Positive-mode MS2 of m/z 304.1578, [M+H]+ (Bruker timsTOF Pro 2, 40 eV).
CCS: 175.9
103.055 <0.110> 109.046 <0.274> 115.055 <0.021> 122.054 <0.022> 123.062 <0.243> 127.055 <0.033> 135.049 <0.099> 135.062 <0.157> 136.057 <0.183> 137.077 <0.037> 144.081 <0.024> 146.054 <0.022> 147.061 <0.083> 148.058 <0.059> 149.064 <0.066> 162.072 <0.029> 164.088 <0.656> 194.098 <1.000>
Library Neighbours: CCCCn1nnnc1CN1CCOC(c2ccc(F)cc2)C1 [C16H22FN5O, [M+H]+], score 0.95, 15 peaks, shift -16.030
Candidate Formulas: C17H22ClN3 (+1.0 ppm), C15H18FN5O (+3.2 ppm), C9H20F3N5O3 (-4.3 ppm), C12H22FN5OS (-7.9 ppm); 20 CHNOPSFCl formulas within 10 ppm
Formula: C15H18FN5O
Fragments: 194.098 C11H13FNO+; 164.088 C10H11FN+; 136.057 C8H7FN+; 123.062 C8H8F+; 109.046 C7H6F+
Smiles: c1cc(F)ccc1C1CN(Cc2nnnn2C2CC2)CCO1
